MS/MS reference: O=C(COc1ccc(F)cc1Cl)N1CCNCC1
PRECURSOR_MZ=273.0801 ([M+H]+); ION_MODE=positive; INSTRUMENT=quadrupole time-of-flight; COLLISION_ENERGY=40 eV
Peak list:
strong (>30%): 68.0496 85.0760 95.0294 159.0008
medium (5-30%): 85.0522 87.0916 128.9901 131.0059
Ion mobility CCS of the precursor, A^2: 157.7
